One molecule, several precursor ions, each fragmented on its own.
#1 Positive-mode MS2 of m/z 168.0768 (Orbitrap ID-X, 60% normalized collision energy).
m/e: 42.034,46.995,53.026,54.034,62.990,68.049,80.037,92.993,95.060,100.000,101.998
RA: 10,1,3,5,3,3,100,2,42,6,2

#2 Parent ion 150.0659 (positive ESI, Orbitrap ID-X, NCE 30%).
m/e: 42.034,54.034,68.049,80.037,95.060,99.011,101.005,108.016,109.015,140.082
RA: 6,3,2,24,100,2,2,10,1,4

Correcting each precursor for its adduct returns 167.0695 from 168.0768 as [M+H]+, 167.0692 from 150.0659 as [M+H-H2O]+.
Q: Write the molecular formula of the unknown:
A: C7H9N3O2
Q: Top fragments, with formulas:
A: from the [M+H]+ precursor, 80.037 C4H4N2+; 42.034 C2H4N+
Q: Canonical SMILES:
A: CN(C)c1cnc(C(=O)O)cn1
